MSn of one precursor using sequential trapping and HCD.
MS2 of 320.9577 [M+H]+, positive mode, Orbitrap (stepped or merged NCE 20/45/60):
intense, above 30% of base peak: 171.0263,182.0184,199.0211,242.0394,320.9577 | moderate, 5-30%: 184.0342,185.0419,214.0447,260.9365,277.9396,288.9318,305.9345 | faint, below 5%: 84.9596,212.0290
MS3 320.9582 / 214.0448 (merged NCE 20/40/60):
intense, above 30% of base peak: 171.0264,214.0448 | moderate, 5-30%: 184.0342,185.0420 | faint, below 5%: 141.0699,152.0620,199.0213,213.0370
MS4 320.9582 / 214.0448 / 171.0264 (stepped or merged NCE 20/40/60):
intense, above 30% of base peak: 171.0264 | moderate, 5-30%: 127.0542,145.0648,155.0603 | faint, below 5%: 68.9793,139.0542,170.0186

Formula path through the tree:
C14H10BrO2S+, minus CBrO gives C13H10OS+, minus C2H3O gives C11H7S+
Molecular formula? C14H9BrO2S
SMILES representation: c1cccc2cc(OC)c3sc(Br)cc3c(=O)c12
